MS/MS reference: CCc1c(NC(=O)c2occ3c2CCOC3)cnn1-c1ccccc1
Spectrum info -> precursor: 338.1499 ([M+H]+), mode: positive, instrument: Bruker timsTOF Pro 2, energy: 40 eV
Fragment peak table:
peaks <- data.frame(mz = c(77.0393, 93.0342, 104.0501, 121.0290, 130.0658, 132.0813, 144.0810, 151.0395, 171.0921, 172.0900, 186.1030, 187.1107, 214.0983, 245.0953, 338.1511),
  intensity = c(5, 5, 3, 70, 4, 34, 10, 100, 18, 4, 7, 6, 6, 2, 7),
  ion = c("C6H5+", "C6H5O+", "C7H6N+", "C7H5O2+", NA, NA, NA, "C8H7O3+", "C11H11N2+", NA, "C11H12N3+", NA, "C12H12N3O+", NA, "C19H20N3O3+"))
